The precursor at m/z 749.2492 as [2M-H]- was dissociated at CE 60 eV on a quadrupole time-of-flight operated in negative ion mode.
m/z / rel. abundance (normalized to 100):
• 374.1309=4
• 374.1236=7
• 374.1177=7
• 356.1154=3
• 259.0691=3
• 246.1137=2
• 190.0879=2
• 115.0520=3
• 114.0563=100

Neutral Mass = 375.1294
Formula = C17H20F3NO5
Rdbe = 7
Groups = carboxylic acid; amide; methoxy; benzene ring; pyrrolidine; trifluoromethyl
Smiles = COc1cc(CCC(=O)N2CCCC2C(=O)O)ccc1OCC(F)(F)F
